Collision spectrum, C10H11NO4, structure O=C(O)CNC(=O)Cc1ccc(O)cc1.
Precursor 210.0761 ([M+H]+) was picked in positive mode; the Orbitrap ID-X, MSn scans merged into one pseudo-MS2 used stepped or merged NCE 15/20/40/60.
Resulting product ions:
big peaks, > 30 %: 76.039 [C2H6NO2+],107.049 [C7H7O+]
mid-size peaks, 5–30 %: 51.023,55.018 [C3H3O+],79.054 [C6H7+],95.049 [C6H7O+]
small peaks, ≤ 5 %: 53.038,91.054 [C7H7+],136.075 [C8H10NO+],210.076 [C10H12NO4+]
